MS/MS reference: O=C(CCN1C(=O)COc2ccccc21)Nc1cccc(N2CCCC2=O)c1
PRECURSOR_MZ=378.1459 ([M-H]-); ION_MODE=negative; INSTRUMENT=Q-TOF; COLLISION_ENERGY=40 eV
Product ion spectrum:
[118.0304,5] "C7H4NO-"
[120.0458,31] "C7H6NO-"
[148.0402,100] "C8H6NO2-"
